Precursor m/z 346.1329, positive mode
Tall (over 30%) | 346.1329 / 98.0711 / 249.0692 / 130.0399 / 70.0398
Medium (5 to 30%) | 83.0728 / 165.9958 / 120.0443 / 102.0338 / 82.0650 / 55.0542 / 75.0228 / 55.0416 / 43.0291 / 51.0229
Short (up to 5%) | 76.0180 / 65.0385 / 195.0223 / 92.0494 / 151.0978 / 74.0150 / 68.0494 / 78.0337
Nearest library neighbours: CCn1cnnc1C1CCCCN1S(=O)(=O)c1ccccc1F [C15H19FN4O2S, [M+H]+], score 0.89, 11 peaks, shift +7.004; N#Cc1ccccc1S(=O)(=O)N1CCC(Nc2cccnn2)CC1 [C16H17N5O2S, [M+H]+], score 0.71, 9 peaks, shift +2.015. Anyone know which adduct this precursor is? [M+H]+. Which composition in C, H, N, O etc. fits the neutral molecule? C16H19N5O2S. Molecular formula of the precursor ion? C16H20N5O2S+. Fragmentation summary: 249.0692 C12H13N2O2S+, 130.0399 C7H4N3+, 98.0711 C4H8N3+, 83.0728 C5H9N+, 70.0398 C2H4N3+. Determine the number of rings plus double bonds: 10. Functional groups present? nitrile; sulfonamide; benzene ring; piperidine. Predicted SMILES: CCn1cnnc1C1CCCCN1S(=O)(=O)c1cccc(C#N)c1. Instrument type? Orbitrap ID-X, MSn scans merged into one pseudo-MS2. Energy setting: merged NCE 20/30/40/60.
